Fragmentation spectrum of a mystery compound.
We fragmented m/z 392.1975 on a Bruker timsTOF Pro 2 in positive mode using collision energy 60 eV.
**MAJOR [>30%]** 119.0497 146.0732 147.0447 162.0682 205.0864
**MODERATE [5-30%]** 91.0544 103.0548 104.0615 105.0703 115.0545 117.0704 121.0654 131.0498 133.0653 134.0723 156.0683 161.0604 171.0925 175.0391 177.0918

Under [M+H]+, neutral M equals 392.1975 - 1.0073 = 391.1902 Da.
81 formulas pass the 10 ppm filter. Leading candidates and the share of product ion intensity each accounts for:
C16H25N9OS -0.1 ppm, 99%
C20H26FN3O4 -1.3 ppm, 100%
C14H27FN7O3P +1.3 ppm, 100%
C23H25N3O3 +1.6 ppm, 99%
Coverage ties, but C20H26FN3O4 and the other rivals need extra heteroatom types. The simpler C23H25N3O3 is right (+1.6 ppm; RDBE 13).
Product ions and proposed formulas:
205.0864 C12H13O3+, loss of C11H13N3
147.0447 C9H7O2+, loss of C14H19N3O
146.0732 C8H8N3+, loss of C15H18O3
133.0653 C9H9O+, loss of C14H17N3O2
131.0498 C9H7O+, loss of C14H19N3O2
119.0497 C8H7O+, loss of C15H19N3O2
117.0704 C9H9+, loss of C14H17N3O3
115.0545 C9H7+, loss of C14H19N3O3
91.0544 C7H7+, loss of C16H19N3O3; benzyl/tropylium
The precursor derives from 2-{1-[3,4-dimethoxy-5-(prop-1-en-1-yl)benzoyl]pyrrolidin-2-yl}-1H-1,3-benzodiazole (C23H25N3O3), SMILES CC=Cc1cc(C(=O)N2CCCC2c2nc3ccccc3[nH]2)cc(OC)c1OC.
